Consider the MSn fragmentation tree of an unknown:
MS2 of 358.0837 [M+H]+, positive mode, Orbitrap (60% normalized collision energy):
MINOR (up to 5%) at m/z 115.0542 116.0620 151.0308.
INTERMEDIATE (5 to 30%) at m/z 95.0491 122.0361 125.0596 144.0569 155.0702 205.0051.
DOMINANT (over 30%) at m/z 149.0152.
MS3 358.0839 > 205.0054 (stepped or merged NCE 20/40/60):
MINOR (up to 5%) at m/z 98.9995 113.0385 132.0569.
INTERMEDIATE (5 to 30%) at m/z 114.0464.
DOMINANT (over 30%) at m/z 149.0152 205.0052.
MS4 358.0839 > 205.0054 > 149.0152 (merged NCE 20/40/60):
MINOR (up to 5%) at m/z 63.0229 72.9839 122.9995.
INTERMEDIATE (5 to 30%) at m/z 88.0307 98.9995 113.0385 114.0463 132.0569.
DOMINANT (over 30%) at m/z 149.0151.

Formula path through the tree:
C19H17ClNO4+ -(C8H11NO2)-> C11H6ClO2+ -(C2O2)-> C9H6Cl+
- Empirical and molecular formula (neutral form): C19H16ClNO4
- How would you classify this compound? Anilides
- Library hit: 2-Furancarboxamide, 5-(4-chlorophenyl)-N-(3,5-dimethoxyphenyl)-
- Elucidated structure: COc1cc(NC(=O)c2ccc(-c3ccc(Cl)cc3)o2)cc(OC)c1
